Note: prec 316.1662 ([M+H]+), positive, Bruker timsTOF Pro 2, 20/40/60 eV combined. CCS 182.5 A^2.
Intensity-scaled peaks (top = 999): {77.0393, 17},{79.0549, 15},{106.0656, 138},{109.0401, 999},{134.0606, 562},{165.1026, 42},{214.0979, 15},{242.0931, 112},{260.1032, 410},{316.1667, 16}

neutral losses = C4H8 (butene) to 260.1032
formula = C17H21N3O3
smiles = Cc1ccc(NC(=O)c2cc(C)n(C(C)(C)C)n2)cc1C(=O)O
name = 5-(1-tert-butyl-5-methyl-1H-pyrazole-3-amido)-2-methylbenzoic acid
